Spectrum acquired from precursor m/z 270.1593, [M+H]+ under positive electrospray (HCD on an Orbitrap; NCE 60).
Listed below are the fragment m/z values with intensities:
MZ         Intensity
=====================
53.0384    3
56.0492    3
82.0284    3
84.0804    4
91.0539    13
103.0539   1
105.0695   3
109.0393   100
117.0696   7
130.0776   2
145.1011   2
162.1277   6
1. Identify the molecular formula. C16H19N3O
2. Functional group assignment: amide; benzene ring; piperidine; pyrazole
3. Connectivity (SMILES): Cc1[nH]ncc1C(=O)N1CCC(c2ccccc2)CC1
